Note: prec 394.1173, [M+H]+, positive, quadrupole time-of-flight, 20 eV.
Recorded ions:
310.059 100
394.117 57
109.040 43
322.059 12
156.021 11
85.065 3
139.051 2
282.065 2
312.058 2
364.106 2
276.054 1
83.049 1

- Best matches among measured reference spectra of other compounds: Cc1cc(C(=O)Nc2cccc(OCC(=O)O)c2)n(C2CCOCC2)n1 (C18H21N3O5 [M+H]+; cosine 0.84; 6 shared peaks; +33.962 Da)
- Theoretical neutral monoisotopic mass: 393.1091
- Formula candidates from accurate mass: C19H24ClN3S2 (0.0 ppm), C11H19F4N5O4S (+1.6 ppm), C18H20ClN3O5 (+2.2 ppm), C18H20ClF4NO2 (-4.7 ppm), C12H20F4N3O5P (+6.0 ppm); 147 CHNOPSFCl formulas within 10 ppm
- what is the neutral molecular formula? C18H20ClN3O5
- Calculated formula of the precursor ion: C18H21ClN3O5+
- Resolved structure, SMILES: Cc1cc(C(=O)Nc2ccc(OCC(=O)O)c(Cl)c2)n(C2CCOCC2)n1
